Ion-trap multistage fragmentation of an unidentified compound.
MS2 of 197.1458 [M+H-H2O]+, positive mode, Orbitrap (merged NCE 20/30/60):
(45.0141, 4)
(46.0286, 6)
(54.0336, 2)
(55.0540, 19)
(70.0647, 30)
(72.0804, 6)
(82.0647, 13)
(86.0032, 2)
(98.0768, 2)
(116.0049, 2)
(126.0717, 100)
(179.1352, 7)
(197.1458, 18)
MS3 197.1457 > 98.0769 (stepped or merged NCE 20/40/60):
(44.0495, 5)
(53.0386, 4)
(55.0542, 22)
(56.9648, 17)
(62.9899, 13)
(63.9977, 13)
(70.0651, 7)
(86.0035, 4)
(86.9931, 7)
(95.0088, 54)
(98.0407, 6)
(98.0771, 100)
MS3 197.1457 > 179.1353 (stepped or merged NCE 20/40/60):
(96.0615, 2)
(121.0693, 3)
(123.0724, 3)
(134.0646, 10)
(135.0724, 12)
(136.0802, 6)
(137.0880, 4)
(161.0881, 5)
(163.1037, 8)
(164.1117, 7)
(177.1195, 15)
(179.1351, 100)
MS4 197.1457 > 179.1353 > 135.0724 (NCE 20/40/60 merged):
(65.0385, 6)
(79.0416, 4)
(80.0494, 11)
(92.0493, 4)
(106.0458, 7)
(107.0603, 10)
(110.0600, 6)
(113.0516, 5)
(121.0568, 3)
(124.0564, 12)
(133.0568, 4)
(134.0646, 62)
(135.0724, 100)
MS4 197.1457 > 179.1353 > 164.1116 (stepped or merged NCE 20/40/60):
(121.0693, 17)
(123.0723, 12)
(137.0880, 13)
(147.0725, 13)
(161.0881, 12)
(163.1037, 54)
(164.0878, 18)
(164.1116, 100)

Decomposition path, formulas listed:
C9H18BN2O2+ -(C5H9NO)-> C4H9BNO+
C9H18BN2O2+ -(H2O)-> C9H16BN2O+ -(C3H8)-> C6H8BN2O+
C9H18BN2O2+ -(H2O)-> C9H16BN2O+ -(CH3)-> C8H13BN2O+
Formula	C9H19BN2O3
Smiles	CC(C)C(N)C(=O)N1CCCC1B(O)O
Name	Talabostat
